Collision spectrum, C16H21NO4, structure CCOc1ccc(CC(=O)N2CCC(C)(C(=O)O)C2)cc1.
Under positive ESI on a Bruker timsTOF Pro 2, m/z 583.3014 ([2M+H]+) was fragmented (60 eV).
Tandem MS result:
m/e | INTENSITY | annotation
84.083 | 703 | 
130.084 | 651 | 
135.082 | 563 | C9H11O+
292.156 | 999 | C16H22NO4+
CCS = 236.0
